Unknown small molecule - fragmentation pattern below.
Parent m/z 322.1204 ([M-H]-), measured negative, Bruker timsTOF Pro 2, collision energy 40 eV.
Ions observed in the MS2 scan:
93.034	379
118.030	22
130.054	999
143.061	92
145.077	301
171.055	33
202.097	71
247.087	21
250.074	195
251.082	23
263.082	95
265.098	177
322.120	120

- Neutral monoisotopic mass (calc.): 323.1270
- Formula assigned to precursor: C18H16N3O3-
- Assign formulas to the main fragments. 145.077 C9H9N2-; 130.054 C8H6N2-; 93.034 C6H5O-
- Can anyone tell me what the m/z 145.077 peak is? C9H9N2-
- Lost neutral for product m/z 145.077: C9H7NO3
- What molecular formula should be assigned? C18H17N3O3
- Index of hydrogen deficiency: 12
- Groups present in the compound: amide; phenol; benzene ring; indole
- 2D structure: CNC(=O)Cn1ccc2ccc(NC(=O)c3ccccc3O)cc21
